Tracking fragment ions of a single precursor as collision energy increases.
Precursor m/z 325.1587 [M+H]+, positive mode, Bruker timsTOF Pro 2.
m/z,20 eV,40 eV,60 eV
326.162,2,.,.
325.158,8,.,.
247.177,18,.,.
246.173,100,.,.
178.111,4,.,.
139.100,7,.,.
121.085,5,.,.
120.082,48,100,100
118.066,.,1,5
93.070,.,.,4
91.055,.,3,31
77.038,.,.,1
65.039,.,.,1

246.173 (C15H22N2O+) rules the low-energy spectrum, and 120.082 (C8H10N+) rules the high-energy one.
Which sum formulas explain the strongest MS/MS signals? 246.173 C15H22N2O+; 120.082 C8H10N+; 91.055 C7H7+
Formula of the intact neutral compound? C16H24N2O3S
Which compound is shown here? N-cyclopentyl-N-methyl-2-[N-(2-methylphenyl)methanesulfonamido]acetamide
Write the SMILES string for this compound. Cc1ccccc1N(CC(=O)N(C)C1CCCC1)S(C)(=O)=O
